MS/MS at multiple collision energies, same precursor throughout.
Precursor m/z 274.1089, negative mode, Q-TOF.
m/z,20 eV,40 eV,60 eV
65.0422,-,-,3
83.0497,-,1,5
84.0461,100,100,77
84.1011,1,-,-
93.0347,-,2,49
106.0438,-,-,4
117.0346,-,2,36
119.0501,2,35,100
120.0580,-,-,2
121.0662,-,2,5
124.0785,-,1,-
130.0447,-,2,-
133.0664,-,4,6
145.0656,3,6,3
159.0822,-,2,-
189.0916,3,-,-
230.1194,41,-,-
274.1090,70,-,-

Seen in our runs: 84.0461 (C4H6NO-) tops the low-energy scan, 119.0501 (C8H7O-) tops the high-energy scan.
1. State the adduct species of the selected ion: [M-H]-
2. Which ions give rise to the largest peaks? 230.1194 C14H16NO2-; 119.0501 C8H7O-; 117.0346 C8H5O-; 93.0347 C6H5O-; 84.0461 C4H6NO-
3. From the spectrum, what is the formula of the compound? C15H17NO4
4. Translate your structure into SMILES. CC(NC(=O)C1(C(=O)O)CC1)C1COc2ccccc21
